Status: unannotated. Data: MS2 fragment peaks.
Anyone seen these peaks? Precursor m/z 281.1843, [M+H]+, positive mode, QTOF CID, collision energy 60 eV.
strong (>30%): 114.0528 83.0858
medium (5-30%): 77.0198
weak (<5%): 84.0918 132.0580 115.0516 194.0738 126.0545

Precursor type [M+H]+; M(neutral) = 281.1843 - 1.0073 = 280.1770 Da.
There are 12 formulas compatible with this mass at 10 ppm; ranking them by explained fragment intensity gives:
C13H23F3N2O +2.8 ppm, 96%
C9H25N6O2P -2.3 ppm, 89%
C11H20N8O +3.6 ppm, 88%
C15H27ClF2 +0.3 ppm, 35%
C16H22F2N2 +6.8 ppm, 35%
Fragment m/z 77.0198 (C3H3F2+) is derivable from C13H23F3N2O only; C9H25N6O2P lacks the atoms for it.
Most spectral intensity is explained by C13H23F3N2O; it sits at +2.8 ppm with RDBE 2.
Diagnostic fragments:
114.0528 C3H7F3N+, loss of C10H17NO
83.0858 C6H11+, loss of C7H13F3N2O
77.0198 C3H3F2+, loss of C10H21FN2O
Substructures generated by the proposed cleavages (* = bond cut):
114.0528 *N(*)CCC(F)(F)F
83.0858 *C1CCCCC1
Output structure CCC(N)C(=O)N(CCC(F)(F)F)C1CCCCC1, formula C13H23F3N2O.
